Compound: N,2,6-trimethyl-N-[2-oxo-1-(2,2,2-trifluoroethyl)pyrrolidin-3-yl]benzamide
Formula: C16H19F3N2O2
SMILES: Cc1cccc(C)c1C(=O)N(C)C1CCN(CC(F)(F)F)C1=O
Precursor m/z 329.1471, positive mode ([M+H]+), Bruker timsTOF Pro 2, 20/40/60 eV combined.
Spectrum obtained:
133.065	100
105.070	50
79.054	9
77.039	8
103.055	7
CCS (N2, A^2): 168.8
